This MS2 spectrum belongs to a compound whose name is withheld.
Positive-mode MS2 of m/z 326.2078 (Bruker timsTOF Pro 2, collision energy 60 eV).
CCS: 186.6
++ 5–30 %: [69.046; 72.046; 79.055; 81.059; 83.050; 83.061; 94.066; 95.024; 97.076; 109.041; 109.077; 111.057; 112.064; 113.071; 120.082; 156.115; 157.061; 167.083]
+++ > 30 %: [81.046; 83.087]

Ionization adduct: [M+H]+. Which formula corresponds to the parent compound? C16H27N3O4. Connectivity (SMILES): CCc1noc(COC2CN(C(=O)CC(O)CC(C)(C)C)C2)n1.
